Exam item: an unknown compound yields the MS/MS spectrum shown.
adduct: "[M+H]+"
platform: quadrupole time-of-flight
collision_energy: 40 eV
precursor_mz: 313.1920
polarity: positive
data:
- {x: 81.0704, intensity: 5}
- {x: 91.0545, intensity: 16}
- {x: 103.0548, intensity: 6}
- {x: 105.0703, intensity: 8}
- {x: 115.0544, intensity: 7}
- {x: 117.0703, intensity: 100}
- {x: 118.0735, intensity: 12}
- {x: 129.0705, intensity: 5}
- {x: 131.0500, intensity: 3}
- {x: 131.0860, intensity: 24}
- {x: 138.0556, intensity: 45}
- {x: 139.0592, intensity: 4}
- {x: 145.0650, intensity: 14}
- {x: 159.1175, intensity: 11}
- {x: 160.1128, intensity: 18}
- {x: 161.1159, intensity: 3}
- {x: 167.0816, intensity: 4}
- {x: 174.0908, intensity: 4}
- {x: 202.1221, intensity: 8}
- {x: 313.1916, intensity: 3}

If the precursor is [M+H]+, then M = 313.1920 - 1.0073 = 312.1847 Da.
At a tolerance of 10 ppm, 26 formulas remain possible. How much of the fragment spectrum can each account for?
C16H25FN2O3 -0.6 ppm, 84%
C12H24N8S +0.8 ppm, 94%
C19H24N2O2 +3.0 ppm, 98%
C14H25ClN6 +5.8 ppm, 86%
C16H28N2O2S -7.8 ppm, 86%
Top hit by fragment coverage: C19H24N2O2 [+3.0 ppm, RDBE 9]
Diagnostic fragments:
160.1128 C11H14N+, loss of C8H11NO2
159.1175 C12H15+, loss of C7H10N2O2
138.0556 C7H8NO2+, loss of C12H17N
131.0860 C10H11+, loss of C9H14N2O2
117.0703 C9H9+, loss of C10H16N2O2
105.0703 C8H9+, loss of C11H16N2O2
91.0545 C7H7+, loss of C12H18N2O2
Here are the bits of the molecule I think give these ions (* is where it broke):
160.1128 *N1CCC(*)(c2ccccc2)CC1
159.1175 *CCC(C)(CC*)c1ccccc1
138.0556 *C(=O)c1cc(C(C)C)on1
105.0703 *C(*)(C)c1ccccc1
Identification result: 4-methyl-4-phenyl-1-[5-(propan-2-yl)-1,2-oxazole-3-carbonyl]piperidine (C19H24N2O2) with SMILES CC(C)c1cc(C(=O)N2CCC(C)(c3ccccc3)CC2)no1.
